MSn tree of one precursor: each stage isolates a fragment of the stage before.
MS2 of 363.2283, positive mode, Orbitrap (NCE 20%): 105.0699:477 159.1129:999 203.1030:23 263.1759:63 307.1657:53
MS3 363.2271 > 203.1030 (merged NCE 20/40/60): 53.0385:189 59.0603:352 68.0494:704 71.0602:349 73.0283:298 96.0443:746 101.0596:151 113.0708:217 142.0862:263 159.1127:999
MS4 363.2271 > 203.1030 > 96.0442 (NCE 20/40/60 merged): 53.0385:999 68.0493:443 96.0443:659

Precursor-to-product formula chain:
C20H31N2O4+ -(C12H16)-> C8H15N2O4+ -(C3H9NO3)-> C5H6NO+
Adduct	[M+H]+
Formula	C20H30N2O4
Smiles	C(C)(NC1CN(C(=O)OC(C)(C)C)CC1C(=O)OCC)c1ccccc1
